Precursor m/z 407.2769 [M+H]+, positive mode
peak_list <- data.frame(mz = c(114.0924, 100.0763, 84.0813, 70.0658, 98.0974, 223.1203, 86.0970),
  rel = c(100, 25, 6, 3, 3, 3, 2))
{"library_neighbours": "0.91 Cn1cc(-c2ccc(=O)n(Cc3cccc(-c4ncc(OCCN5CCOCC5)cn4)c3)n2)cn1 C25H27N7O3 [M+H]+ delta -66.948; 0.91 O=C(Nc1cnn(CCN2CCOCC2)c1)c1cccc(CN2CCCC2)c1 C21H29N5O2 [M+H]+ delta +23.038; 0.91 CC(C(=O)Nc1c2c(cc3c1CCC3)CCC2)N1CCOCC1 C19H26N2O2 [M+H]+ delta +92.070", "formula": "C20H34N6O3", "fragments": "114.0924 C6H12NO+; 100.0763 C5H10NO+; 84.0813 C5H10N+; 70.0658 C4H8N+", "smiles": "O=C(Nc1cnn(CCN2CCOCC2)c1)N1CCCC(CN2CCOCC2)C1", "instrument": "Bruker timsTOF Pro 2", "collision_energy": "60 eV", "ccs": "199.9"}
